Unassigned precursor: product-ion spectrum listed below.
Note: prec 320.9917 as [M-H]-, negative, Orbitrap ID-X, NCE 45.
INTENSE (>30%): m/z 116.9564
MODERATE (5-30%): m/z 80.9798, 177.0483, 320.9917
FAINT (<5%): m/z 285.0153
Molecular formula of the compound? C14H11ClN2OS2
Connectivity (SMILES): CCc1cccc2sc(NC(=O)c3ccc(Cl)s3)nc12
